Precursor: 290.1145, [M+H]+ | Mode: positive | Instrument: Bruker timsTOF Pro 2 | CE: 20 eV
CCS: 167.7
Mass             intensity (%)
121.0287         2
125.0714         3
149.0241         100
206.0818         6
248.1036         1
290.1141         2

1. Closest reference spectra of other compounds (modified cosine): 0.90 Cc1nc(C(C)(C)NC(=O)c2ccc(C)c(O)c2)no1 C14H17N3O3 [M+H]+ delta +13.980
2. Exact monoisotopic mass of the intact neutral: 289.1063
3. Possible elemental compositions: C14H15N3O4 (+3.3 ppm), C8H17F2N3O6 (-4.6 ppm), C12H12FN7O (-5.2 ppm), C10H21ClFNO5 (-6.9 ppm), C14H18ClF2NO (+9.4 ppm); 31 CHNOPSFCl formulas within 10 ppm
4. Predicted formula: C14H15N3O4
5. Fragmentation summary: 206.0818 C11H12NO3+; 149.0241 C8H5O3+; 125.0714 C6H9N2O+
6. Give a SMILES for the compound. CCC(NC(=O)c1cccc(C(=O)O)c1)c1noc(C)n1
